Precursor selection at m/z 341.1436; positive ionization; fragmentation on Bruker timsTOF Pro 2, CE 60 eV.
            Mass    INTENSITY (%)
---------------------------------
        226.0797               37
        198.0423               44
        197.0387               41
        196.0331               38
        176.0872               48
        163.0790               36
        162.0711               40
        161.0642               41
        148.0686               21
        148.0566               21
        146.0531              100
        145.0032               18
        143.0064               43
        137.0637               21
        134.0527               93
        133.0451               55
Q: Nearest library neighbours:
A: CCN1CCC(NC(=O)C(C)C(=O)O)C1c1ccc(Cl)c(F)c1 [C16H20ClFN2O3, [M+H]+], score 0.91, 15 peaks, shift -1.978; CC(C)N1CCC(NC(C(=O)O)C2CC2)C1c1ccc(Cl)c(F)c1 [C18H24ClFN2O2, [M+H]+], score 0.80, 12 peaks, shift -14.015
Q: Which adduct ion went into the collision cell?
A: [M+H]+
Q: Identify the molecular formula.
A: C17H22ClFN2O2
Q: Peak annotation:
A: 196.0331 C10H8ClFN+; 176.0872 C11H11FN+; 162.0711 C10H9FN+; 161.0642 C10H8FN+; 146.0531 C10H7F+; 143.0064 C7H5ClF+; 134.0527 C9H7F+; 133.0451 C9H6F+
Q: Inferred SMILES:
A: CCN1CCC(NC(=O)C2CCOC2)C1c1ccc(Cl)c(F)c1
